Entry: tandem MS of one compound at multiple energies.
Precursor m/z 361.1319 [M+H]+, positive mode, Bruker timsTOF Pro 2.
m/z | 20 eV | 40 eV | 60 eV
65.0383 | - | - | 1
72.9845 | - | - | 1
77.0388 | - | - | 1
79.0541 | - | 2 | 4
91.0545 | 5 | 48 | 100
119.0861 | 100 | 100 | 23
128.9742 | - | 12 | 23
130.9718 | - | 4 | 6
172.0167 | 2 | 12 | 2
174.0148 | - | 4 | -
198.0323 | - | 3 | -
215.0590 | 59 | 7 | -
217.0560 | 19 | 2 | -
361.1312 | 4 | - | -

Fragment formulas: 215.0590 C9H12ClN2O2+, 172.0167 C7H7ClNO2+, 128.9742 C5H2ClO2+, 119.0861 C9H11+. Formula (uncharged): C19H21ClN2O3. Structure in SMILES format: CC(C)(C(=O)N1CCN(C(=O)c2ccc(Cl)o2)CC1)c1ccccc1.
